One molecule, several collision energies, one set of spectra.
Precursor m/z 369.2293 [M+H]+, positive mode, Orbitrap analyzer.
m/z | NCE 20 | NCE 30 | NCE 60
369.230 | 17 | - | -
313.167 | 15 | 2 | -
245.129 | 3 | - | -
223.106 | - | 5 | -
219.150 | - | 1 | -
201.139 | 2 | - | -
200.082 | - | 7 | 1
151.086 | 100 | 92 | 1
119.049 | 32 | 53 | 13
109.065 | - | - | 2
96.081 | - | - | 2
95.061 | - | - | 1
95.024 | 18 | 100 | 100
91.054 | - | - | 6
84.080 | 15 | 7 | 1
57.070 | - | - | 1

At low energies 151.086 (C8H11N2O+) dominates the spectrum; 95.024 (C4H3N2O+) does so at high energies.
fragments: 313.167 C17H21N4O2+; 151.086 C8H11N2O+; 119.049 C8H7O+; 95.024 C4H3N2O+; 84.080 C5H10N+
formula: C21H28N4O2
smiles: Cc1ccccc1C(=O)NC1CCN(C(=O)c2cnn(C(C)(C)C)c2)CC1
name: N-[1-(1-tert-butyl-1H-pyrazole-4-carbonyl)piperidin-4-yl]-2-methylbenzamide
